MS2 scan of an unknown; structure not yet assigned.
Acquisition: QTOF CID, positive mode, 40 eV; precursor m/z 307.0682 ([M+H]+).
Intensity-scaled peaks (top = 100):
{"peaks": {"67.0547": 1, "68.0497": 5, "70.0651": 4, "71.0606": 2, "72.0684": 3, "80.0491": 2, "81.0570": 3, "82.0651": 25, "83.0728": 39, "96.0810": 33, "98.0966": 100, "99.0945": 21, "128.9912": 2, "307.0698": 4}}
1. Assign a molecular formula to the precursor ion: C12H17ClFN2O2S+
2. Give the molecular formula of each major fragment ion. 98.0966 C6H12N+; 96.0810 C6H10N+; 83.0728 C5H9N+
3. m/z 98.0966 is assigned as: C6H12N+
4. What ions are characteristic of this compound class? 70.0651 = pyrrolinium (proline/pyrrolidine immonium)
5. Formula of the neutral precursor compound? C12H16ClFN2O2S
6. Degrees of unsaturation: 5
7. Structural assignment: CC1CN(C)CC1NS(=O)(=O)c1cc(F)ccc1Cl
